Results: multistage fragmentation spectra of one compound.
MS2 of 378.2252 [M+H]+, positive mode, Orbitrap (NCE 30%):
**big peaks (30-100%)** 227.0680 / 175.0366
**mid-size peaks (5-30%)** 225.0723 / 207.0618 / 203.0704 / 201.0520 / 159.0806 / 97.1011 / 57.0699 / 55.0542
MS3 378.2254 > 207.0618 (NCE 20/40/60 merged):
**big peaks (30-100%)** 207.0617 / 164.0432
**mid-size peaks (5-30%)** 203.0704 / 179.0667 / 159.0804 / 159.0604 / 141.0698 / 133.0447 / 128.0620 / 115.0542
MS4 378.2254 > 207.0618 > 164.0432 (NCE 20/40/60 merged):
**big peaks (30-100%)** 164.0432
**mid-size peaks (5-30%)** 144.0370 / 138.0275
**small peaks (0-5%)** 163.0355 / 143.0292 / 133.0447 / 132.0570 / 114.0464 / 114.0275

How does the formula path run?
C19H31F3NO3+ -(C7H22FNO2)-> C12H9F2O+ -(C2H3O)-> C10H6F2+
Empirical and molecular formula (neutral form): C19H30F3NO3. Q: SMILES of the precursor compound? FC(F)(F)c1cc(CCC(N)(CO)CO)ccc1OCCCCCCC. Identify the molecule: Amiselimod.
